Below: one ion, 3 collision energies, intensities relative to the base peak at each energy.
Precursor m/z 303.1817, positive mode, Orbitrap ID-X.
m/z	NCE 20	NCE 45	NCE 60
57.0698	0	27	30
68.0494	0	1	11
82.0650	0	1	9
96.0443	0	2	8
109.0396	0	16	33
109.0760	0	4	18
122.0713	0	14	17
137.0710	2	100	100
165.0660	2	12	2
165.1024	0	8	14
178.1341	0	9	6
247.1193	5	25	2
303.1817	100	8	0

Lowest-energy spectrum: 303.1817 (C16H23N4O2+) on top. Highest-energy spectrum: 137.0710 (C7H9N2O+) on top.
ADDUCT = [M+H]+
FORMULA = C16H22N4O2
SMILES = COc1ccc(N(C)C(=O)c2cc(C(C)(C)C)nn2C)cn1
